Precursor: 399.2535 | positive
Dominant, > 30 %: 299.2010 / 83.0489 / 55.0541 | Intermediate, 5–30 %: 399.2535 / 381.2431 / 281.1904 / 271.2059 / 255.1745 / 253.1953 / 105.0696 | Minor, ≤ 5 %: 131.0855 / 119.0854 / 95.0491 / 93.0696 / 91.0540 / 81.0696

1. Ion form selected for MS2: [M+H-H2O]+
2. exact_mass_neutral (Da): 416.2563
3. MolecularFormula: C25H36O5
4. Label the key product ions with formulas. 299.2010 C20H27O2+; 83.0489 C5H7O+; 55.0541 C4H7+
5. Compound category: Prenol lipids / Diterpenoids
6. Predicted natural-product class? Terpenoids / Sesquiterpenoids / Bisabolane sesquiterpenoids
7. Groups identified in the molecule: ester, ketone, alcohol, prenyl
8. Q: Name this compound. vibsanin B
9. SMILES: C(C)(C)=CC(=O)OC1C=CC(C)(CCC=C(C)C)CC=C(CO)C(=O)C=CC1(C)O
10. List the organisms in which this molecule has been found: Viburnum odoratissimum, Viburnum suspensum
11. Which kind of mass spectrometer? Orbitrap ID-X
12. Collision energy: merged NCE 15/20/60
